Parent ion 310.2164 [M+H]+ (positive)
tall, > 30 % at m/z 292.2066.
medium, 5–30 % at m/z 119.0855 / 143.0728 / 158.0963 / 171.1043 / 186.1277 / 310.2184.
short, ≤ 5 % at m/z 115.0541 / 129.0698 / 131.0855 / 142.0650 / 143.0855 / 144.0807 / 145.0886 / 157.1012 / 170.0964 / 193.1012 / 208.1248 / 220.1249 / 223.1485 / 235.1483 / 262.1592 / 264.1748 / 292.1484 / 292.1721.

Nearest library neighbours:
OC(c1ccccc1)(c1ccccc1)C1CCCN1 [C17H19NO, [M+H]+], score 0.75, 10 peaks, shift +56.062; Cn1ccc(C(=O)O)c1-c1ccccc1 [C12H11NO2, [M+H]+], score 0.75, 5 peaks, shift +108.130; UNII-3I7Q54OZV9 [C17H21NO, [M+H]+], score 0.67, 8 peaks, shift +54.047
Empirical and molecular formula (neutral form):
C21H27NO
Formula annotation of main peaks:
292.2066 C21H26N+, 171.1043 C12H13N+, 158.0963 C11H12N+
Structure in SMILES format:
Cc1cc(C)cc(C(O)(c2cc(C)cc(C)c2)C2CCCN2)c1
MS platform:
Orbitrap ID-X, MSn scans merged into one pseudo-MS2
Collision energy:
merged NCE 15/20/30/40/60
